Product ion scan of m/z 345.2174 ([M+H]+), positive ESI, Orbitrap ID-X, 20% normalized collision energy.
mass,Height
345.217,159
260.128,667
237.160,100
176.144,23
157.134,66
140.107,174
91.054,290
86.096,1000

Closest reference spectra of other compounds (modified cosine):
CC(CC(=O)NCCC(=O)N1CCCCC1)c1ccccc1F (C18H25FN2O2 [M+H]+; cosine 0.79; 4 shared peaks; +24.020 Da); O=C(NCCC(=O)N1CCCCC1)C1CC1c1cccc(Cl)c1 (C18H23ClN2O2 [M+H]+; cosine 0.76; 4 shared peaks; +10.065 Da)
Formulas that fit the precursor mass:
C11H30FN6O3P (+0.1 ppm), C20H28N2O3 (+0.4 ppm), C17H32ClF3O (+2.2 ppm), C15H29ClN6O (+2.9 ppm); 17 CHNOPSFCl formulas within 5 ppm
Composition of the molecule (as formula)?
C20H28N2O3
Annotated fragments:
260.128 C15H18NO3+, 237.160 C13H21N2O2+, 157.134 C8H17N2O+, 140.107 C8H14NO+, 91.054 C7H7+, 86.096 C5H12N+
From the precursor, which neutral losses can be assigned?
C5H11N (piperidine) to 260.128
Class-specific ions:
91.054 = benzyl/tropylium
What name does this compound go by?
3-(benzyloxy)-N-[3-oxo-3-(piperidin-1-yl)propyl]cyclobutane-1-carboxamide
Which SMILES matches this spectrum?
C1(C(=O)NCCC(=O)N2CCCCC2)CC(OCc2ccccc2)C1
